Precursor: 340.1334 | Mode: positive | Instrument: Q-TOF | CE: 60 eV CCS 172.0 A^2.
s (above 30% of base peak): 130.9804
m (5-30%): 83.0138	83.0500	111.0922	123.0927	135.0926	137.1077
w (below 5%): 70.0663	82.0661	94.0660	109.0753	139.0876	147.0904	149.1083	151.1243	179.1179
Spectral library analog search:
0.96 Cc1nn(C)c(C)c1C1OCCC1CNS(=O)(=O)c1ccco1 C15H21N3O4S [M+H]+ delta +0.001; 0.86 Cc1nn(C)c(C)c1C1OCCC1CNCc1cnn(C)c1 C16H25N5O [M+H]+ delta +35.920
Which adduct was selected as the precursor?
[M+H]+
What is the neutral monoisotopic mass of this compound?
339.1253
Formula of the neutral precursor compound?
C15H21N3O4S
Annotated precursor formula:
C15H22N3O4S+
If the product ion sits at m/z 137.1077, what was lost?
C7H9NO4S
Elucidated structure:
c1cocc1S(=O)(=O)NCC1CCOC1c1c(C)nn(C)c1C
